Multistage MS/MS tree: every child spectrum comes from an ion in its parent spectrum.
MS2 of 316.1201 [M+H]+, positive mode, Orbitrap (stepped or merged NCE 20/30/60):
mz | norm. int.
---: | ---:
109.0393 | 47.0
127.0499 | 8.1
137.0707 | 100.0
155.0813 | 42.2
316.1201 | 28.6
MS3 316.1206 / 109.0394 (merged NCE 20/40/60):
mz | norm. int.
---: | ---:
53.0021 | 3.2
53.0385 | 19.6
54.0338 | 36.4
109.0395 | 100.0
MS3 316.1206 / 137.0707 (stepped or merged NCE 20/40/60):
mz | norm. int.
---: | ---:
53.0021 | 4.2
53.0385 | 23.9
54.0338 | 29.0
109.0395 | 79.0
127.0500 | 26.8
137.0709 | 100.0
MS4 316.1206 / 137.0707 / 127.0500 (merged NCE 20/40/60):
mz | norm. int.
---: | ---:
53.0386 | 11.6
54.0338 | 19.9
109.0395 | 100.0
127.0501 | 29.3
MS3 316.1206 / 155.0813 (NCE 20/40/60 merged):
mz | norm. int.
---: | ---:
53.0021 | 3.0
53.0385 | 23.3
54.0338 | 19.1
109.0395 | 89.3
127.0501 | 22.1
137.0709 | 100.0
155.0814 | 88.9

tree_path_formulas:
C15H15FN5O2+, minus C10H10FN3O gives C5H5N2O+
C15H15FN5O2+, minus C8H6FN3O gives C7H9N2O+
Formula	C15H14FN5O2
Smiles	CCn1nc(C(=O)Nc2nnc(-c3ccc(F)cc3)o2)cc1C
